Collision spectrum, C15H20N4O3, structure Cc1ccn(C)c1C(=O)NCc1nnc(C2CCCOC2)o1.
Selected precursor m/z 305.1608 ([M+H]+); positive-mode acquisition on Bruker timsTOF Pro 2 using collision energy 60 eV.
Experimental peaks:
122.0608 ... 100 = C7H8NO+
96.0810 ... 5 = C6H10N+
94.0660 ... 26 = C6H8N+
93.0578 ... 10 = C6H7N+
81.0582 ... 3 = C5H7N+
80.0498 ... 2 = C5H6N+
78.0349 ... 4 = C5H4N+
77.0395 ... 13 = C6H5+
CCS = 176.5
